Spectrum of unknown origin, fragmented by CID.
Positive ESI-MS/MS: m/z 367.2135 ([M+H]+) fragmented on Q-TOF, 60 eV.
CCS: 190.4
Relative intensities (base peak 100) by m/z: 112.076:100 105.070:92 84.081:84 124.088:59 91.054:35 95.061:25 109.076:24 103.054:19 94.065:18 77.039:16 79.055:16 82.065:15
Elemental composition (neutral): C21H26N4O2
Structure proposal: O=C(CCc1ccccc1)N1CCC(C(=O)N2CCc3[nH]ncc3C2)CC1
